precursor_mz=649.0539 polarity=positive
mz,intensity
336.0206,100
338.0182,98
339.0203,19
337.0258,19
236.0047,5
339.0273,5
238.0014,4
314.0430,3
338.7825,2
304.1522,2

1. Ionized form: [2M+Na]+
2. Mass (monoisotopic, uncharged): 313.0314
3. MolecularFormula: C13H16BrNO3
4. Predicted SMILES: CC(C(=O)O)C(=O)N(C)C(C)c1ccccc1Br
5. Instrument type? Bruker timsTOF Pro 2
6. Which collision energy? stepped 20/40/60 eV
7. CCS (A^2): 227.4
